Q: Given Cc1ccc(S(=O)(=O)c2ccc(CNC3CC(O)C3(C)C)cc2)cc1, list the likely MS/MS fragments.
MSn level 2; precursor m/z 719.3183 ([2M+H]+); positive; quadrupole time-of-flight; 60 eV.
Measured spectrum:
262.0910 [100] "C14H16NO2S+";
81.0707 [44] "C6H9+";
139.0203 [24] "C7H7OS+";
79.0542 [13] "C6H7+";
106.0642 [11] "C7H8N+"
Collision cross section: 266.6
